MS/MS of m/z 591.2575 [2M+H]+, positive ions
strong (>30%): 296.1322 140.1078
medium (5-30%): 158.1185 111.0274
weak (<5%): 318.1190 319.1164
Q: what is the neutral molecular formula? C15H21NO3S. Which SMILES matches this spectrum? C(=O)(Cc1ccc(C)s1)N1CCCCC1CCC(=O)O. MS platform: Bruker timsTOF Pro 2. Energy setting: 20/40/60 eV combined. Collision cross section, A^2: 229.9.
